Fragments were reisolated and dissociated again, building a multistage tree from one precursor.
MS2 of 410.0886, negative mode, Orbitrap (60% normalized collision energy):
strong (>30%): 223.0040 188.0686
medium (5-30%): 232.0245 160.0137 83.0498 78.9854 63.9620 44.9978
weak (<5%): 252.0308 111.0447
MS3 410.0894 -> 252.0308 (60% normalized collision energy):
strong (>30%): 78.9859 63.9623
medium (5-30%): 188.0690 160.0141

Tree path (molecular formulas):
C16H19F3NO6S- -(C7H10O4)-> C9H9F3NO2S-
adduct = [M+HCOO]-
formula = C15H18F3NO4S
smiles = CS(=O)(=O)c1cc(CNC(=O)C2(O)CCCC2)cc(C(F)(F)F)c1
